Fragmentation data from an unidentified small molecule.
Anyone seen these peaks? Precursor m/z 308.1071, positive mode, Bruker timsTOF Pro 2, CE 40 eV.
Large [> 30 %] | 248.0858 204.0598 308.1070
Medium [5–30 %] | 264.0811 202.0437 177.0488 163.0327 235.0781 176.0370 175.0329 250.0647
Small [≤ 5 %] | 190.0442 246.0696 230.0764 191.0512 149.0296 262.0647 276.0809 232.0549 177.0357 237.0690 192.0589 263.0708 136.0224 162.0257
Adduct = [M+H]+
Formula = C14H17N3O3S
Groups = amide; methoxy; benzene ring; morpholine; thiazole
Name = 2-methoxy-N-[2-(morpholin-4-yl)-1,3-benzothiazol-6-yl]acetamide
Smiles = COCC(=O)Nc1ccc2nc(N3CCOCC3)sc2c1
